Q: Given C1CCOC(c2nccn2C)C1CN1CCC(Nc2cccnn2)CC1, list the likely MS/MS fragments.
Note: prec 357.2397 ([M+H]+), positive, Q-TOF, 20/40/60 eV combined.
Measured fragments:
strong (>30%): 357.240 [C19H29N6O+] 148.087 [C8H10N3+] 179.118 [C10H15N2O+]
medium (5-30%): 191.130 [C10H15N4+] 96.081 [C6H10N+] 111.056 [C5H7N2O+] 162.103 [C9H12N3+] 180.139 [C11H18NO+]
CCS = 183.6
